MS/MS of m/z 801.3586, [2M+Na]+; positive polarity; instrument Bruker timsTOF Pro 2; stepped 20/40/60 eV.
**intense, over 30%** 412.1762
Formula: C22H23N5O2
Rdbe: 14
